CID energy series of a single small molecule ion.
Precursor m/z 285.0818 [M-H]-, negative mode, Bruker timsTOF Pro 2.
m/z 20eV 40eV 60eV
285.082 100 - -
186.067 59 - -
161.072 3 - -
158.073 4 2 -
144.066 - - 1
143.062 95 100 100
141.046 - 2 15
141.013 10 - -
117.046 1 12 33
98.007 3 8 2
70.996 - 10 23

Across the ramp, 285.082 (C14H13N4OS-) is the base peak at the low end and 143.062 (C9H7N2-) at the high end.
FRAGMENTS: 186.067 C10H8N3O-; 143.062 C9H7N2-; 141.046 C9H5N2-; 117.046 C7H5N2-
FORMULA: C14H14N4OS
SMILES: Cc1ncsc1C(=O)NC(C)c1nc2ccccc2[nH]1
